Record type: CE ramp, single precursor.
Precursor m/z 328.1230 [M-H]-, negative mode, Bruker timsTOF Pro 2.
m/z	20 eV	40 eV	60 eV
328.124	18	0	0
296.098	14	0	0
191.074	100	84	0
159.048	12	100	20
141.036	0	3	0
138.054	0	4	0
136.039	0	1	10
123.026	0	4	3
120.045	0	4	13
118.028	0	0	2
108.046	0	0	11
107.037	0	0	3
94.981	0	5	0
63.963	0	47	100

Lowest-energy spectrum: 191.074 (C8H15O3S-) on top. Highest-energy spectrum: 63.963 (O2S-) on top.
Q: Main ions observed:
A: 296.098 C14H18NO4S-; 191.074 C8H15O3S-; 159.048 C7H11O2S-; 136.039 C7H6NO2-; 120.045 C7H6NO-; 108.046 C6H6NO-; 63.963 O2S-
Q: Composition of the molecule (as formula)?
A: C15H23NO5S
Q: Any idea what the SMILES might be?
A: COC(CS(=O)(=O)Nc1c(O)cccc1CO)C1CCCC1
Q: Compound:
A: 2-cyclopentyl-N-[2-hydroxy-6-(hydroxymethyl)phenyl]-2-methoxyethane-1-sulfonamide
